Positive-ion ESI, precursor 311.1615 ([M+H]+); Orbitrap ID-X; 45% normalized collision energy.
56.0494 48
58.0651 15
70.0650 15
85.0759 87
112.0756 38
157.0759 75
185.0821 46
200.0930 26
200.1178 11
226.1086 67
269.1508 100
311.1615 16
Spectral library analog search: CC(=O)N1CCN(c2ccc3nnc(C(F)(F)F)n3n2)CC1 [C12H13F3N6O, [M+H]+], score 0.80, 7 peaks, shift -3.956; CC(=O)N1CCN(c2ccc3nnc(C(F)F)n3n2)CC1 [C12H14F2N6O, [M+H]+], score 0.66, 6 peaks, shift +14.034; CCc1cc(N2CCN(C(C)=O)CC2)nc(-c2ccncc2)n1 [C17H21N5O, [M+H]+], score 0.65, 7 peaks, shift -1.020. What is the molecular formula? C16H18N6O. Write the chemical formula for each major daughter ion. 269.1508 C14H17N6+; 226.1086 C12H12N5+; 185.0821 C10H9N4+; 85.0759 C4H9N2+; 56.0494 C3H6N+. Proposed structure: CC(=O)N1CCN(c2nn3c(C)nnc3c3ccccc23)CC1.
